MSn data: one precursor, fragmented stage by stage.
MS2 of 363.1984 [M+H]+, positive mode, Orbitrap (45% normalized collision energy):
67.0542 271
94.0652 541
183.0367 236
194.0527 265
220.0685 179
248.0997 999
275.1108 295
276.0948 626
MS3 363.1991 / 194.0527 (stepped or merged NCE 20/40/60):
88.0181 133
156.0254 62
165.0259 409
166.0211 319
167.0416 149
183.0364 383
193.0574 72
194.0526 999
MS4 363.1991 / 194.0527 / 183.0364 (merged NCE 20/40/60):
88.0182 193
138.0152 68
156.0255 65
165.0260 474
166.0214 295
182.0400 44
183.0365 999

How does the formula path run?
C19H25F2N4O+, minus C10H19NO gives C9H6F2N3+
Molecular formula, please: C19H24F2N4O. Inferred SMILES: CCCC(C)NC(=O)C1CCCN(c2cnc3cc(F)c(F)cc3n2)C1.
